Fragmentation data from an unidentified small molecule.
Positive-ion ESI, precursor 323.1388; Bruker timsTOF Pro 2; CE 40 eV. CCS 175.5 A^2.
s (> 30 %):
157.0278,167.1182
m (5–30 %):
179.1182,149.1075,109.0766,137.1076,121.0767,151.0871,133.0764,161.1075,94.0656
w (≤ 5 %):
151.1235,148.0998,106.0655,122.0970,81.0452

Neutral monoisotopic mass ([M+H]+): 323.1388 - 1.0073 = 322.1315 Da
Mass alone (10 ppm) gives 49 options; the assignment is C14H19ClN6O, error +2.0 ppm, RDBE 8.
Annotated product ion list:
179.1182 C10H15N2O+, loss of C4H5ClN4
167.1182 C9H15N2O+, loss of C5H5ClN4
157.0278 C5H6ClN4+, loss of C9H14N2O
149.1075 C9H13N2+, loss of C5H7ClN4O
109.0766 C6H9N2+, loss of C8H11ClN4O
Proposed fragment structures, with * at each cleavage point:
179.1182 *CC1CCOC1c1cnn(CC)c1
167.1182 *C1CCOC1c1cnn(CC)c1
157.0278 *CNc1ncnc(N)c1Cl
109.0766 *C(*)c1cnn(CC)c1
Compound: CCn1cc(C2OCCC2CNc2ncnc(N)c2Cl)cn1; Formula: C14H19ClN6O
